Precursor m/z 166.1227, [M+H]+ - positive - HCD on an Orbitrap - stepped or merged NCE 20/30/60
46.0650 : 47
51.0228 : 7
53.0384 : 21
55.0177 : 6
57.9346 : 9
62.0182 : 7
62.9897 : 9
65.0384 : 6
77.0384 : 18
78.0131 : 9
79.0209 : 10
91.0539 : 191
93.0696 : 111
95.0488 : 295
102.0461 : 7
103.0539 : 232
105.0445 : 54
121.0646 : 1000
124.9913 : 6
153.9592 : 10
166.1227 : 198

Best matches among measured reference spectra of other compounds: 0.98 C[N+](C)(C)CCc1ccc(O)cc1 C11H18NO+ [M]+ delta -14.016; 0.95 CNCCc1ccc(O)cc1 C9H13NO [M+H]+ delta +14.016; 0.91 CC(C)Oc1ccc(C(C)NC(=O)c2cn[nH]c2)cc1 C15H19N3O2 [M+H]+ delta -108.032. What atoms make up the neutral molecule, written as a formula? C10H15NO. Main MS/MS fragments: 121.0646 C8H9O+; 103.0539 C8H7+; 95.0488 C6H7O+. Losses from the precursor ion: C2H7N (dimethylamine or ethylamine) to 121.0646. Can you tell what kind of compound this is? Phenethylamines. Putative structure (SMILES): C(CN(C)C)c1ccc(O)cc1. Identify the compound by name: Hordenine.
